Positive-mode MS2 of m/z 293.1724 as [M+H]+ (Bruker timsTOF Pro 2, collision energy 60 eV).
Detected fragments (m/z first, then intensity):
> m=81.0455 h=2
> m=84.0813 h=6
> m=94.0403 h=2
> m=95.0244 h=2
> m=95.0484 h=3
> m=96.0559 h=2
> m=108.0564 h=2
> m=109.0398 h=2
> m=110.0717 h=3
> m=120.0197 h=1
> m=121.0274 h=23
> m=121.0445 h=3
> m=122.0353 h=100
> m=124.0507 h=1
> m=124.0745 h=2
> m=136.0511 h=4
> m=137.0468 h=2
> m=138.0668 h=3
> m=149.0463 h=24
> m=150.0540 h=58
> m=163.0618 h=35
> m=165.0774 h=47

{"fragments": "165.0774 C7H9N4O+; 163.0618 C7H7N4O+; 122.0353 C5H4N3O+", "formula": "C13H20N6O2", "smiles": "CN(C)c1ncc(NC(=O)N2CCCC(C(N)=O)C2)cn1"}
